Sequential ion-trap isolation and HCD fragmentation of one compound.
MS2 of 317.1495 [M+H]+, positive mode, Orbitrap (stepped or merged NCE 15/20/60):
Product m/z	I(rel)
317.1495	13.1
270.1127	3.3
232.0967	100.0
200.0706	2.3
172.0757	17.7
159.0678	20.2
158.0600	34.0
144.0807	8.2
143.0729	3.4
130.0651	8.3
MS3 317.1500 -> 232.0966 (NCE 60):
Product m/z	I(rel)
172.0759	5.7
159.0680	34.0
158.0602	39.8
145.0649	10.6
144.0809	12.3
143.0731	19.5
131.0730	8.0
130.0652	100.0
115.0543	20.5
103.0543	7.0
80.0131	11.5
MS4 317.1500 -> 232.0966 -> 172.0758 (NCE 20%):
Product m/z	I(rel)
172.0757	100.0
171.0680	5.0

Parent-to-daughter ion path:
C17H21N2O4+ -(C4H7NO)-> C13H14NO3+ -(C2H4O2)-> C11H10NO+
formula	C17H20N2O4
smiles	COC(=O)COc1ccc(NC(=O)C(C)CN)c2ccccc12
